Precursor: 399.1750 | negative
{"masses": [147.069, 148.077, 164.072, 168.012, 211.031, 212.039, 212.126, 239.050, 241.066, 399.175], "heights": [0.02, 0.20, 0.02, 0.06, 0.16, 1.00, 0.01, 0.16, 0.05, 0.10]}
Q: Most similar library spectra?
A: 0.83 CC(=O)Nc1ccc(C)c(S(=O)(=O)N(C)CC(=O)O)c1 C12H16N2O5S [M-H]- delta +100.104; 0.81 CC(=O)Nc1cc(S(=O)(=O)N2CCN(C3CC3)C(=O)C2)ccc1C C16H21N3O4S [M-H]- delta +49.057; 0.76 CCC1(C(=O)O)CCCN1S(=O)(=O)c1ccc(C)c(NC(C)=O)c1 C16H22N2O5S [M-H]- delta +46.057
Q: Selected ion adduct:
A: [M-H]-
Q: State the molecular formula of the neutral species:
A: C22H28N2O3S
Q: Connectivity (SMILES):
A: CC(=O)NCc1ccc(S(=O)(=O)NCC2(c3ccccc3)CCCCC2)cc1
Q: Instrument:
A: Bruker timsTOF Pro 2
Q: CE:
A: 40 eV
Q: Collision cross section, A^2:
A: 204.9
